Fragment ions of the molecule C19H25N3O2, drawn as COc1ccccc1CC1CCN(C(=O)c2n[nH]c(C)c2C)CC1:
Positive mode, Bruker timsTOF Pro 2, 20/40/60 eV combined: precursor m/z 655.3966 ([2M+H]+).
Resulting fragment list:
123.057|29 "C6H7N2O+"; 206.154|2 "C13H20NO+"; 224.165|7; 328.202|100 "C19H26N3O2+"
CCS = 263.8
